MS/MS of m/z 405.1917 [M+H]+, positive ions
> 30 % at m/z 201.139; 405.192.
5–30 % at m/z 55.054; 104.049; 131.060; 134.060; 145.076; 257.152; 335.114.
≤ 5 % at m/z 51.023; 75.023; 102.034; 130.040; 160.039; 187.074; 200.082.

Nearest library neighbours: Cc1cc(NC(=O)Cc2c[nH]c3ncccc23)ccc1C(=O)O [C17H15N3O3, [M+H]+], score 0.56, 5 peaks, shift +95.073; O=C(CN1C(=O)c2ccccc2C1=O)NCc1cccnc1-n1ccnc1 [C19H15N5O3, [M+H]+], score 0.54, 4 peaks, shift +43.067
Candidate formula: C23H24N4O3
double_bond_equivalents: 14
Proposed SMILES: CC1CCN(c2ccc(-c3noc(CN4C(=O)COc5ccccc54)n3)cc2)CC1
Record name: 4-({3-[4-(4-METHYLPIPERIDIN-1-YL)PHENYL]-1,2,4-OXADIAZOL-5-YL}METHYL)-3,4-DIHYDRO-2H-1,4-BENZOXAZIN-3-ONE
Instrument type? Orbitrap ID-X, MSn scans merged into one pseudo-MS2
Collision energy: NCE 20/40/60 merged
